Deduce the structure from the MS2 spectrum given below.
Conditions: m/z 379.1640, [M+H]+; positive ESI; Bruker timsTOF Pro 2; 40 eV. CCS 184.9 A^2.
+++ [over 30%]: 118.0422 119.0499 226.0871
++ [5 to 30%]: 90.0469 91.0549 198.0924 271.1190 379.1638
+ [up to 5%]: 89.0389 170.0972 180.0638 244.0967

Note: [M+H]+ assumed; M = 379.1640 - 1.0073 = 378.1567 Da.
Accurate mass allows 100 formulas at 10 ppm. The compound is C20H21F3N2O2 (+3.2 ppm, 10 rings plus double bonds).
Proposed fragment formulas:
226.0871 C14H12NO2+, loss of C6H10F3N
90.0469 C7H6+, loss of C13H16F3N2O2
Substructure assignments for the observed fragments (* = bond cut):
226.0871 *C(=O)c1cccc(COc2ccc(C)nc2)c1
90.0469 *Cc1cccc(*)c1
The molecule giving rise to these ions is Cc1ccc(OCc2cccc(C(=O)N3CCC(C(F)(F)F)CC3)c2)cn1 (C20H21F3N2O2).
